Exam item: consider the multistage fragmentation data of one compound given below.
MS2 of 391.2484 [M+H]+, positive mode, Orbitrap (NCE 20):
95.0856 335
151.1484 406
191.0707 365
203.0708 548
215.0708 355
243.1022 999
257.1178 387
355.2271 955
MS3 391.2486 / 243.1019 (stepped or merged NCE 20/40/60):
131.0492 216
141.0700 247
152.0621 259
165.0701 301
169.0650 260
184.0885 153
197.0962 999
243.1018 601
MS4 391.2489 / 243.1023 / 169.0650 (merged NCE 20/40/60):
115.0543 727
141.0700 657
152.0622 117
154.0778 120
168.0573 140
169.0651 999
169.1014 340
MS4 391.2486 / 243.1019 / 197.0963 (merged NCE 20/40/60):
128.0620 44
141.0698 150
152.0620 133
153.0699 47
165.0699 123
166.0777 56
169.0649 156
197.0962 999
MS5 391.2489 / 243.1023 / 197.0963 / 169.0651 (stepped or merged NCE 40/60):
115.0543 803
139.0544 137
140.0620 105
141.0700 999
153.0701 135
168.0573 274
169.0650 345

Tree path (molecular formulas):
C23H35O5+, minus C8H20O2 gives C15H15O3+, minus C3H6O2 gives C12H9O+
C23H35O5+, minus C8H20O2 gives C15H15O3+, minus CH2O2 gives C14H13O+, minus C2H4 gives C12H9O+
Provide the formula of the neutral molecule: C23H34O5. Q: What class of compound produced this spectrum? Phenoxyacetic acid derivatives. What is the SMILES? CCCCCC(O)CCC1C(O)CC2Cc3c(cccc3OCC(=O)O)CC21. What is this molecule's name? Treprostinil.
